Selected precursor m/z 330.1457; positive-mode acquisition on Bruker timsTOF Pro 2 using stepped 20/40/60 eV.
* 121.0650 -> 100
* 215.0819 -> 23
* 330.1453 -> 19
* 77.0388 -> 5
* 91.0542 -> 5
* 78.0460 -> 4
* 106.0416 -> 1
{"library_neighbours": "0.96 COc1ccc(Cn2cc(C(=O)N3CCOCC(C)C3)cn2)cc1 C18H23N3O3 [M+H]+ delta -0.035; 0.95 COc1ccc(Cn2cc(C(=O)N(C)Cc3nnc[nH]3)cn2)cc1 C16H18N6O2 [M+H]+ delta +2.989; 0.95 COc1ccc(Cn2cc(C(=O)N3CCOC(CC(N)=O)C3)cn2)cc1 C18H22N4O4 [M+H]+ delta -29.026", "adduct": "[M+H]+", "candidate_formulas": "C10H16F5N7 (-0.9 ppm), C17H19N3O4 (+2.6 ppm), C15H16FN7O (-4.9 ppm), C18H20FN3S (+6.8 ppm); 47 CHNOPSFCl formulas within 10 ppm", "formula": "C17H19N3O4", "diagnostic_ions": "121.0650 = methoxybenzyl; 91.0542 = benzyl/tropylium; 77.0388 = phenyl", "smiles": "c1nn(Cc2ccc(OC)cc2)cc1C(=O)N1CCC(C(=O)O)C1"}
